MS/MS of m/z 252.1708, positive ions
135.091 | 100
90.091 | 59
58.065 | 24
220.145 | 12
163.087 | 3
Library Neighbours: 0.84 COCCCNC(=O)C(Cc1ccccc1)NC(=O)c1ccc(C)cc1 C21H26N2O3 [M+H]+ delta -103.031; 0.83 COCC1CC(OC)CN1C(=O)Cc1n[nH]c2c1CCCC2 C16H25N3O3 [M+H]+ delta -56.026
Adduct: [M+H]+
Neutral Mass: 251.1634
Formula: C13H21N3O2
Fragments: 220.145 C12H18N3O+; 135.091 C8H11N2+; 90.091 C4H12NO+; 58.065 C3H8N+
Smiles: COCCN(C)C(=O)C1CC(C)Cc2cn[nH]c21
Instrument: Orbitrap ID-X
Collision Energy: NCE 30
